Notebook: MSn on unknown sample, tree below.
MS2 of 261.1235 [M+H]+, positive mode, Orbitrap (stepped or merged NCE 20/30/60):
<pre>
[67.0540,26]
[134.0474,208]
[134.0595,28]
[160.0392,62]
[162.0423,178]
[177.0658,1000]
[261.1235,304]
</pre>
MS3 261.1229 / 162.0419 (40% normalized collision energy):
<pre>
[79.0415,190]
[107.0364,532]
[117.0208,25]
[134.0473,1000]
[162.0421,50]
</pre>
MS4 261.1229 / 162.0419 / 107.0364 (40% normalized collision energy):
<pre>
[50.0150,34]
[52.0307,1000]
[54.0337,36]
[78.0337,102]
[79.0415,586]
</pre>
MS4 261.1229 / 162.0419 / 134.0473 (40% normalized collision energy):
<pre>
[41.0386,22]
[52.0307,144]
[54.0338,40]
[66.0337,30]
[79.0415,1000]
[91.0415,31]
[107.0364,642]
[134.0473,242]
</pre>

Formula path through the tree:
C14H17N2O3+, minus C6H11O gives C8H6N2O2+, minus C2HNO gives C6H5NO+
C14H17N2O3+, minus C6H11O gives C8H6N2O2+, minus CO gives C7H6N2O+
{"formula": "C14H16N2O3", "smiles": "COc1ccc2c(=O)n(CC3(O)CCC3)cnc2c1"}
